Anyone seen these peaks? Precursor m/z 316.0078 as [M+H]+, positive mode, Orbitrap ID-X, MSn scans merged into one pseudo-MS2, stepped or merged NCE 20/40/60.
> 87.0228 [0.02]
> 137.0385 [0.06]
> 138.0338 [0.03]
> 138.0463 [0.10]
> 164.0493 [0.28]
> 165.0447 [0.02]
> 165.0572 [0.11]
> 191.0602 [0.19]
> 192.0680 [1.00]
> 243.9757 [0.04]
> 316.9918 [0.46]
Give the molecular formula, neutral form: C14H10BrN3O. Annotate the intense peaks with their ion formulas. 192.0680 C13H8N2+; 191.0602 C13H7N2+. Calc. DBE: 11. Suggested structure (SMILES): NC(=O)c1cccc2cn(-c3ccc(Br)cc3)nc12.
